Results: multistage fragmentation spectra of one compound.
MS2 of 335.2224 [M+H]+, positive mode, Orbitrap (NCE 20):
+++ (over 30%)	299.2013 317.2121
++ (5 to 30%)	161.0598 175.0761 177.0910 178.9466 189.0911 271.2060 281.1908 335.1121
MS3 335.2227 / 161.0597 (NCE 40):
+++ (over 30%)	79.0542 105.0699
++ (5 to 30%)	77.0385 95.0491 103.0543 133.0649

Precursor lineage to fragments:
C20H31O4+, minus C10H22O2 gives C10H9O2+
FORMULA: C20H30O4
SMILES: CC12C(O)CCC(C)(C)C1CCC1C(C)C3=CC(=O)OC3(O)CC12
